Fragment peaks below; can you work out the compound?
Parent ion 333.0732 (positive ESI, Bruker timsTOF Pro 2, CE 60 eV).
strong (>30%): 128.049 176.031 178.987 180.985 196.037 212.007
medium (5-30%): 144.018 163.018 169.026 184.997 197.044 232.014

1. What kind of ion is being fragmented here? [M+H]+
2. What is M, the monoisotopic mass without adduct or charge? 332.0652
3. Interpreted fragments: 178.987 C7H3ClF3+
4. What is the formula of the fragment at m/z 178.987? C7H3ClF3+
5. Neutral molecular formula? C13H12ClF3N4O
6. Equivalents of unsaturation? 8
7. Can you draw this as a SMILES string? CC(=O)N(C)Cc1cn(-c2cc(C(F)(F)F)ccc2Cl)nn1
